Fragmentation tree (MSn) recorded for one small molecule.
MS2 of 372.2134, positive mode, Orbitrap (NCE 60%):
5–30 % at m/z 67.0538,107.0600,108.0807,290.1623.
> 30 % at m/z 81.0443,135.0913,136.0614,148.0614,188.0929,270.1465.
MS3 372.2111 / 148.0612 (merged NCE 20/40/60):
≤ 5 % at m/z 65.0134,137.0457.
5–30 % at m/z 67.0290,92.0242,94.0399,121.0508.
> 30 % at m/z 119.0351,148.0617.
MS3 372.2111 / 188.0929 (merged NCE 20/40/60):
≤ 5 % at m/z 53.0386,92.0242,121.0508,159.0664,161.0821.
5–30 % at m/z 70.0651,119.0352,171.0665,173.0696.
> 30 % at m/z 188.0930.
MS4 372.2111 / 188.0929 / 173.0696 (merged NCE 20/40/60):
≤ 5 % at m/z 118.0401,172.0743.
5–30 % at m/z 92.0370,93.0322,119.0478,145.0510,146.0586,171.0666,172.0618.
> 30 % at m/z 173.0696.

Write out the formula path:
C18H26N7O2+, minus C12H20N2O2 gives C6H6N5+
C18H26N7O2+, minus C9H16N2O2 gives C9H10N5+, minus CH3 gives C8H7N5+
{"adduct": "[M+H]+", "formula": "C18H25N7O2", "smiles": "CC(CO)(CO)Cn1cnc2c(N3CCCC(c4ccn[nH]4)C3)ncnc21"}
